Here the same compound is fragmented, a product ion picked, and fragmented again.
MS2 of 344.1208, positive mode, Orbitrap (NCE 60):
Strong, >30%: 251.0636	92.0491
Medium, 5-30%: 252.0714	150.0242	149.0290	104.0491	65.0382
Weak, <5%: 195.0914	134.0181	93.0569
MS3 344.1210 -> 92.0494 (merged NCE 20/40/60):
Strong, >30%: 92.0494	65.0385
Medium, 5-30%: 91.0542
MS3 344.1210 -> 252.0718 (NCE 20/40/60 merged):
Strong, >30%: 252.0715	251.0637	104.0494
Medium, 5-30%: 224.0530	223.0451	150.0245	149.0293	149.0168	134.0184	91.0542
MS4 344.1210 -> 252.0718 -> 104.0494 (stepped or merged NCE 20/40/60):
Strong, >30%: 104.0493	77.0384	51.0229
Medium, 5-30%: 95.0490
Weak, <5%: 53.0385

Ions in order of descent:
C21H18N3S+ -(C15H12N2S)-> C6H6N+
C21H18N3S+ -(C6H6N)-> C15H12N2S+
Note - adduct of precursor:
[M+H]+
Proposed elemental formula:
C21H17N3S
Can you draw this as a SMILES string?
c1ccc(N=c2scc(-c3ccccc3)n2Cc2cccnc2)cc1
